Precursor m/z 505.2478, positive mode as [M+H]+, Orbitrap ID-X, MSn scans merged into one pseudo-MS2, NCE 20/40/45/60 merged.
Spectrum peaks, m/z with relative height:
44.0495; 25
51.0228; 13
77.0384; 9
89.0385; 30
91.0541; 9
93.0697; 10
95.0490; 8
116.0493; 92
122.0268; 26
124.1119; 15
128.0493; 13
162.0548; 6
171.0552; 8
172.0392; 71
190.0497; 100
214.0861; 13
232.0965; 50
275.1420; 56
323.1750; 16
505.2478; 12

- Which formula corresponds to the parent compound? C25H36N4O5S
- Key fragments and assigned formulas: 275.1420 C12H23N2O3S+; 172.0392 C10H6NO2+; 116.0493 C8H6N+
- Product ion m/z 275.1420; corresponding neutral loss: C13H14N2O2
- Name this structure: Velusetrag
- Output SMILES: CC(C)n1c(=O)c(C(=O)NC2CC3CCC(C2)N3CC(O)CN(C)S(C)(=O)=O)cc2ccccc21
